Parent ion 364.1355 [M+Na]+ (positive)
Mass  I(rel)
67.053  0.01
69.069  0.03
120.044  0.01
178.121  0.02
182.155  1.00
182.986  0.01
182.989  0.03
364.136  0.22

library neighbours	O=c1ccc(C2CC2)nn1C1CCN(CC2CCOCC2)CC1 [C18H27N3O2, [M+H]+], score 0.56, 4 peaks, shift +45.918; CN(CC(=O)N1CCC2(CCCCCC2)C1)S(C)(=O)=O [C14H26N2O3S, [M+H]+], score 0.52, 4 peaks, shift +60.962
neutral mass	341.1461
formula	C17H24FNO3S
precursor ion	C17H24FNNaO3S+
fragments	182.155 C11H20NO+, 69.069 C5H9+
name	N-[2-(4-fluorobenzenesulfonyl)ethyl]-4,4-dimethylcyclohexane-1-carboxamide
smiles	CC1(C)CCC(C(=O)NCCS(=O)(=O)c2ccc(F)cc2)CC1
instrument	Bruker timsTOF Pro 2
collision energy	40 eV
ccs	191.4
